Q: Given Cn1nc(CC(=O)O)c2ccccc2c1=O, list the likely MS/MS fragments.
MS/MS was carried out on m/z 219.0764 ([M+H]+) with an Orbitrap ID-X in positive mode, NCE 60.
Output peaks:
89.0383 41
91.0539 75
103.0539 17
116.0492 100
117.0571 22
119.0489 19
130.0523 32 C8H6N2+
131.0602 18 C8H7N2+
146.0599 60
158.0473 59 C9H6N2O+
160.0630 61 C9H8N2O+
186.0423 21 C10H6N2O2+
